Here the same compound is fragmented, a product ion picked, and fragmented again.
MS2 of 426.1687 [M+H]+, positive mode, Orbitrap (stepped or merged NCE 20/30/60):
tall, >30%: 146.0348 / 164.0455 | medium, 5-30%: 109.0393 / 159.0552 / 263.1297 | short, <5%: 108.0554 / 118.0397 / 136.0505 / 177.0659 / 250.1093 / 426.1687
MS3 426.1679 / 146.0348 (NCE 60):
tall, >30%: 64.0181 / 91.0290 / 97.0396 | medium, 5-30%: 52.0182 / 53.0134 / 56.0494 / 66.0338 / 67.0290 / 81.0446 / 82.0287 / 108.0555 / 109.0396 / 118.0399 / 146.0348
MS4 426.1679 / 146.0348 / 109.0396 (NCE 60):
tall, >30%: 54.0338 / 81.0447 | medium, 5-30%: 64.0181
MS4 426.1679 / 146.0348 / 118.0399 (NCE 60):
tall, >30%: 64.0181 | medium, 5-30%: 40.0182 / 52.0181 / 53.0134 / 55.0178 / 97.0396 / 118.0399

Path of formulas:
C23H20N7O2+, minus C16H16N4O gives C7H4N3O+, minus CO gives C6H4N3+
Question: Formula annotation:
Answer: C23H19N7O2
Question: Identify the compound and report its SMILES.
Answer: n1cccn2ncc(C(=O)Nc3ccc(NC(=O)c4nn(C)c5ccccc45)cc3C)c12
